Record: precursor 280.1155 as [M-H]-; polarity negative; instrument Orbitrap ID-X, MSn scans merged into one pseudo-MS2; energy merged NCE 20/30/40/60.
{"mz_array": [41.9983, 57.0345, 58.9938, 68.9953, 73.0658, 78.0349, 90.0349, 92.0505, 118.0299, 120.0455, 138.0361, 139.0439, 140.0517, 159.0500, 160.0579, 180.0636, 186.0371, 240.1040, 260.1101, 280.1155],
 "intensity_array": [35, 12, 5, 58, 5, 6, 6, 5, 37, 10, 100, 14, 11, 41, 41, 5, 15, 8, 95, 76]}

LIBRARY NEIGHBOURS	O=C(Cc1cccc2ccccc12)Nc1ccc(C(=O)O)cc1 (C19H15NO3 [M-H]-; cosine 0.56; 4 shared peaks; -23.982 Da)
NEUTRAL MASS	281.1239
FORMULA	C12H18F3NO3
PRECURSOR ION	C12H17F3NO3-
FRAGMENTS	260.1101 C12H16F2NO3-, 186.0371 C8H6F2NO2-, 160.0579 C7H8F2NO-, 159.0500 C7H7F2NO-, 138.0361 C7H5FNO-, 118.0299 C7H4NO-, 68.9953 CF3-, 41.9983 CNO-
NEUTRAL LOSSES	FH (hydrogen fluoride) to 260.1101
DIAGNOSTIC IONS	41.9983 = cyanate
SMILES	CC(C)(C)OC(=O)N1CCC(C(=O)C(F)(F)F)CC1
